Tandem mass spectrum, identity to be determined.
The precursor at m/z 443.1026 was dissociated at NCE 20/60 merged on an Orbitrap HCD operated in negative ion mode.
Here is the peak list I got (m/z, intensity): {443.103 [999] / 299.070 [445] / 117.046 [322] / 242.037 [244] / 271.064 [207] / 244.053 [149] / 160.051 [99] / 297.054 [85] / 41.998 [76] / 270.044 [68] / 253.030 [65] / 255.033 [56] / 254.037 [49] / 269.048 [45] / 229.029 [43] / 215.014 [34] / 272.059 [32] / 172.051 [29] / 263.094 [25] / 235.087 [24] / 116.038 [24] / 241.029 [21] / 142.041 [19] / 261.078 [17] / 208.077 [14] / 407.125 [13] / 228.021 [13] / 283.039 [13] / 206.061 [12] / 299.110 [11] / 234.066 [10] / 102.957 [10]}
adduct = [M-H]-
neutral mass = 444.1102
formula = C23H17ClN6O2
rdbe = 18
groups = amide; benzene ring; imidazole; pyrazole; pyrimidine; aryl chloride
smiles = O=C(c1ccc2nc[nH]c2c1)N1CCc2c(nc3cc(-c4ccccc4Cl)[nH]n3c2=O)C1
